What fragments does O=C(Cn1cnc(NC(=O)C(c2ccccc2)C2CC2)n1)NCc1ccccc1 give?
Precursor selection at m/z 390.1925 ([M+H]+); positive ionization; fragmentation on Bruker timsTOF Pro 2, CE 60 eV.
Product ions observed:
   mass/charge             RA
=============================
        91.055            100
       107.050              3
       115.055              3
       116.063              7
       129.070              4
       131.086             13
CCS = 208.3
